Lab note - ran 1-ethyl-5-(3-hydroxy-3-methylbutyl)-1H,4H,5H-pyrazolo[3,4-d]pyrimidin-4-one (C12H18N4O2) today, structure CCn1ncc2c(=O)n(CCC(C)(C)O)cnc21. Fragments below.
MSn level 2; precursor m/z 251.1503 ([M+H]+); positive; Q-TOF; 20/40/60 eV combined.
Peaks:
# faint [0-5%]
119.036 [C5H3N4+]; 138.030; 233.141 [C12H17N4O+]; 69.071 [C5H9+]
# moderate [5-30%]
110.035; 94.041; 223.119 [C10H15N4O2+]; 120.019 [C5H2N3O+]
# intense [30-100%]
251.151 [C12H19N4O2+]; 137.046 [C5H5N4O+]; 165.077 [C7H9N4O+]
Ion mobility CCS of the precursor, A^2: 159.6
